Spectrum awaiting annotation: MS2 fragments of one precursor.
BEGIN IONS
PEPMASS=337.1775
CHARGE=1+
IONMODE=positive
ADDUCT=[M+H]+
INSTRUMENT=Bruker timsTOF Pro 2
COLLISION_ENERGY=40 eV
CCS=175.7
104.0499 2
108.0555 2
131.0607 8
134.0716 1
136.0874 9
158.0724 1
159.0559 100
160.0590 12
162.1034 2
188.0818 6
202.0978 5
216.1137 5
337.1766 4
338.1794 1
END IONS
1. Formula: C18H20N6O
2. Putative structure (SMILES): Cc1ccn2cc(C(=O)N3CCCN(c4cccnn4)CC3)nc2c1
